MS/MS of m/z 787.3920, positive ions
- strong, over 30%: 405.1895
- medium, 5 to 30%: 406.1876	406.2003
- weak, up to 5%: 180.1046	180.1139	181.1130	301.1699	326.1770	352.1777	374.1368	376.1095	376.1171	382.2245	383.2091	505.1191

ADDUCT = [2M+Na]+
FORMULA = C21H26N4O3
PRECURSOR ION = C42H52N8NaO6+
SMILES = C1CC(NC(=O)NC)CCN1C(=O)NCc1cccc(Oc2ccccc2)c1
INSTRUMENT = Bruker timsTOF Pro 2
COLLISION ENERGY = 20/40/60 eV combined
CCS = 265.2
